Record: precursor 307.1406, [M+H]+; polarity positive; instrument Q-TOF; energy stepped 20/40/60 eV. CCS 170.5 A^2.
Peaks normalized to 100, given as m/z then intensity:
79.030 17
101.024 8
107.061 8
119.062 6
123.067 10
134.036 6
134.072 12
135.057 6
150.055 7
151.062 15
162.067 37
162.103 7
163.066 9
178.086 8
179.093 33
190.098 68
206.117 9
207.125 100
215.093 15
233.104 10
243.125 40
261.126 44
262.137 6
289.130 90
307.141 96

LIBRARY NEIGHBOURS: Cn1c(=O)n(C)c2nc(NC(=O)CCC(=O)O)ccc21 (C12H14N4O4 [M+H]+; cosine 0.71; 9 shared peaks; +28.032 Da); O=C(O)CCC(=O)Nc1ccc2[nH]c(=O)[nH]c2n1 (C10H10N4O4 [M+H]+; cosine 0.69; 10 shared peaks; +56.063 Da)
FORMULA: C14H18N4O4
NEUTRAL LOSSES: H2O (water) to 289.130
SMILES: CCn1c(=O)n(CC)c2nc(NC(=O)CCC(=O)O)ccc21
